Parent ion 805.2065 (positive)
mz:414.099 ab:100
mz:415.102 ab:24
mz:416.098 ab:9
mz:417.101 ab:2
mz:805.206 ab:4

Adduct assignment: [2M+Na]+. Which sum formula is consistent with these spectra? C19H21NO6S. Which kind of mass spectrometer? Bruker timsTOF Pro 2. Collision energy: 20 eV. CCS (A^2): 272.7.
